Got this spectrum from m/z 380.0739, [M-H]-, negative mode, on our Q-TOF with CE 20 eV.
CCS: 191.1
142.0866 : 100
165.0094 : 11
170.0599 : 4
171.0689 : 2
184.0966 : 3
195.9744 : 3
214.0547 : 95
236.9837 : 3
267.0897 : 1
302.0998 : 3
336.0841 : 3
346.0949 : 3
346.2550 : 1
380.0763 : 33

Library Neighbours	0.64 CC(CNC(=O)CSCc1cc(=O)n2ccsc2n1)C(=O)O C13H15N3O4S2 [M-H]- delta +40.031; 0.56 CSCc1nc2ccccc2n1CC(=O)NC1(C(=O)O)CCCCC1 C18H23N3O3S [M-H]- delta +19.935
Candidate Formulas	C16H19N3O4S2 (-1.4 ppm), C16H11N7O5 (-2.6 ppm), C14H24NO5PS2 (-5.7 ppm), C10H19Cl2F2N5O4 (+7.8 ppm), C17H17FNO6P (+9.0 ppm); 150 CHNOPSFCl formulas within 10 ppm
Formula	C16H19N3O4S2
Smiles	C1CC(C)N(C(=O)CSCc2cc(=O)n3ccsc3n2)CC1C(=O)O
